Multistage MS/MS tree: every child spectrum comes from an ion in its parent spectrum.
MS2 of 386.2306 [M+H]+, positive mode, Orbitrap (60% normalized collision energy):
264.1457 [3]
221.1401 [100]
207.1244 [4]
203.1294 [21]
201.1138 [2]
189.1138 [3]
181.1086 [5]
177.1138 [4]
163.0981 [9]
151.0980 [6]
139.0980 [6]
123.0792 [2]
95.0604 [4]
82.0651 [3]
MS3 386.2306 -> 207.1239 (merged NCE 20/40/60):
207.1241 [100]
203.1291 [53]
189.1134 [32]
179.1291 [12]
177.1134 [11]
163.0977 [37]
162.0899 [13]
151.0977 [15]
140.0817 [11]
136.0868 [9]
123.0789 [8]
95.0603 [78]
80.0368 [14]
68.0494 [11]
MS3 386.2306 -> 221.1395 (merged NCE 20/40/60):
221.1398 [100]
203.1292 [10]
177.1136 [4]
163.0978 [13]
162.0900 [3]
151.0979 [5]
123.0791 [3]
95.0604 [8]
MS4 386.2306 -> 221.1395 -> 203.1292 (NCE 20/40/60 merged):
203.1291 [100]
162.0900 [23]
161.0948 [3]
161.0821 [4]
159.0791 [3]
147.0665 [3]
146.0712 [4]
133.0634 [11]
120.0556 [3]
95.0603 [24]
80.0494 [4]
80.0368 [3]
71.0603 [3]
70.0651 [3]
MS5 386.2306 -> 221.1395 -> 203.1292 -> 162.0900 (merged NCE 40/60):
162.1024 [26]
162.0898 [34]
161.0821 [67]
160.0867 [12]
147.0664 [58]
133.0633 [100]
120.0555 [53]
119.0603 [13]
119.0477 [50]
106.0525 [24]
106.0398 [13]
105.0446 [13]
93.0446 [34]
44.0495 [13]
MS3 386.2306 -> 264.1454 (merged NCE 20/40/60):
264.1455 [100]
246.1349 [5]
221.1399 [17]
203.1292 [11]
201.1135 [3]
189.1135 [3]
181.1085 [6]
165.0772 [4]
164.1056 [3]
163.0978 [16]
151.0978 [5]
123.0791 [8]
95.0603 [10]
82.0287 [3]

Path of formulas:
C19H28N7O2+ -(C9H13N3O)-> C10H15N4O+
C19H28N7O2+ -(C8H11N3O)-> C11H17N4O+ -(H2O)-> C11H15N4+ -(C3H5)-> C8H10N4+
C19H28N7O2+ -(C7H10N2)-> C12H18N5O2+
Q: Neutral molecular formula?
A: C19H27N7O2
Q: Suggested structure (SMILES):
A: CN(C)c1cc(N2CC(O)CC2CNC(=O)C2CC(n3ccnc3)C2)ncn1
